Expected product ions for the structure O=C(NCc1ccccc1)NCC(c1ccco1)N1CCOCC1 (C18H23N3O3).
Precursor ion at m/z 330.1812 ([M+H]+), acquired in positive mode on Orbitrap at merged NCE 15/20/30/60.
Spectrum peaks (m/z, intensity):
243.1127 999 C14H15N2O2+
110.0598 858 C6H8NO+
221.1285 468 C12H17N2O2+
82.0647 389 C5H8N+
330.1809 371 C18H24N3O3+
67.0539 355 C5H7+
124.0389 276
91.0540 266 C7H7+
